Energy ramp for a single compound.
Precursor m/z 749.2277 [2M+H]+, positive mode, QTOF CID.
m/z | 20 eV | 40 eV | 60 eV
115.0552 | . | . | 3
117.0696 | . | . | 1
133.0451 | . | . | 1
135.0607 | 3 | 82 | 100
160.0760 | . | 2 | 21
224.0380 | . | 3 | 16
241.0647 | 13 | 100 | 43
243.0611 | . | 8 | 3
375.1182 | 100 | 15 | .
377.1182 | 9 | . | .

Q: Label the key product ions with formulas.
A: 224.0380 C10H10NO3S+, 160.0760 C10H10NO+, 135.0607 C9H8F+
Q: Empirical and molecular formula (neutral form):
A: C19H19FN2O3S
Q: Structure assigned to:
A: N-(5-fluoro-2,3-dihydro-1H-inden-1-yl)-7-sulfamoyl-2,3-dihydro-1H-indene-5-carboxamide
Q: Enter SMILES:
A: NS(=O)(=O)c1cc(C(=O)NC2CCc3cc(F)ccc32)cc2c1CCC2
